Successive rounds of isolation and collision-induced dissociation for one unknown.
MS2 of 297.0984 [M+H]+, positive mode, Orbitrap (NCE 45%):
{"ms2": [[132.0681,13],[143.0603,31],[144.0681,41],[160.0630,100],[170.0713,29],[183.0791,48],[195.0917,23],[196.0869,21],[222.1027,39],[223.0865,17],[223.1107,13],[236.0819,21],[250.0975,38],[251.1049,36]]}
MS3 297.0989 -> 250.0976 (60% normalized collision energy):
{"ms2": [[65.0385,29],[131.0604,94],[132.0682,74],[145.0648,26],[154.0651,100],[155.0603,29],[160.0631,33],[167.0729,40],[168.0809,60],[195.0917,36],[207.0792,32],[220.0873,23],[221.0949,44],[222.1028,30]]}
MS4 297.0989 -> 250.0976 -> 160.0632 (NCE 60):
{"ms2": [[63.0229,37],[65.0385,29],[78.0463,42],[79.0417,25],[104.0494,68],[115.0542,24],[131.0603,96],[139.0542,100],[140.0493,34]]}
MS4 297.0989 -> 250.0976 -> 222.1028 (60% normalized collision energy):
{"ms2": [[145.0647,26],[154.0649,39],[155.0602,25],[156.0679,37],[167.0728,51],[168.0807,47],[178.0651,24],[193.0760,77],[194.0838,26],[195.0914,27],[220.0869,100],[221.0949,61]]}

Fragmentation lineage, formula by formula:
C15H13N4O3+ -(HNO2)-> C15H12N3O+ -(C6H4N)-> C9H8N2O+
C15H13N4O3+ -(HNO2)-> C15H12N3O+ -(CO)-> C14H12N3+
Question: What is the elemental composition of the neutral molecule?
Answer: C15H12N4O3
Question: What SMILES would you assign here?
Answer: Cc1cc([N+](=O)[O-])cnc1Oc1ccc(-n2cccn2)cc1
